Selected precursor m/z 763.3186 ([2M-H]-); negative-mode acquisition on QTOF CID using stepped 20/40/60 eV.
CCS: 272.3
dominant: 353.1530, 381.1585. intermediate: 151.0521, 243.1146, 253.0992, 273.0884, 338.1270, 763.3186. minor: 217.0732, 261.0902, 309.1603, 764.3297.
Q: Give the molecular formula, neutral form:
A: C20H22N4O4
Q: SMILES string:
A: C#CCCC1(CCNC(=O)c2ccc(N3C(=O)CC(C)(C)C3=O)cc2O)N=N1
